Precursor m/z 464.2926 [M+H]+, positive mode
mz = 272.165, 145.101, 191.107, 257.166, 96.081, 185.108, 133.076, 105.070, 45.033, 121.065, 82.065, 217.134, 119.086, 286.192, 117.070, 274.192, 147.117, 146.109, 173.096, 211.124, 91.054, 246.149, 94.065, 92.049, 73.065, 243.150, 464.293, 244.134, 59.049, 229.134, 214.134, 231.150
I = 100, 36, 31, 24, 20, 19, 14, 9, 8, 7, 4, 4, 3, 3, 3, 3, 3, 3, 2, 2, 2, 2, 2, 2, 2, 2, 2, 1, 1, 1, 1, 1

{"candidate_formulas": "C26H42NO4P (+0.4 ppm), C25H38FN3O4 (+1.5 ppm), C28H37N3O3 (+4.0 ppm); 38 CHNOPSFCl formulas within 5 ppm", "formula": "C28H37N3O3", "fragments": "272.165 C17H22NO2+; 257.166 C16H21N2O+; 191.107 C12H15O2+; 145.101 C11H13+; 96.081 C6H10N+", "smiles": "CCOCCn1c(C2CCN(CCc3ccc(C(C)(C)C(=O)O)cc3)CC2)nc2ccccc21", "name": "Bilastine", "instrument": "Orbitrap ID-X", "collision_energy": "60% (normalized)"}
